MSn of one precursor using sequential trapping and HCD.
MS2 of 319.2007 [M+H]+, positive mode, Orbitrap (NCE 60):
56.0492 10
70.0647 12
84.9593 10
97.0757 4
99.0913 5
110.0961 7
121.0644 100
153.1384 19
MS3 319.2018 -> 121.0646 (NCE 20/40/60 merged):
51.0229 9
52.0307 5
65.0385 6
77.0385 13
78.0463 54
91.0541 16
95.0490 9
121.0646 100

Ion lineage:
C18H27N2O3+ -(C10H18N2O2)-> C8H9O+
{"formula": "C18H26N2O3", "smiles": "COc1ccc(CC(=O)N2CCN(CC(O)C3CC3)CC2)cc1"}
